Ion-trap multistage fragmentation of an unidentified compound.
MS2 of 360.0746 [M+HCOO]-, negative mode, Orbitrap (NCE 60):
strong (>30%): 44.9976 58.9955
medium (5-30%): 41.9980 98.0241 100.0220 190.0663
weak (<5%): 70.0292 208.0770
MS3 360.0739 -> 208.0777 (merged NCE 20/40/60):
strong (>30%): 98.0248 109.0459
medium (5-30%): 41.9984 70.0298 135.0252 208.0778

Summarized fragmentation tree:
C15H19FNO4S2- -(C4H8O2S2)-> C11H11FNO2-
Proposed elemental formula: C14H18FNO2S2
Structure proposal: O=C(Cc1ccc(F)cc1)NCC1(O)CSCCSC1
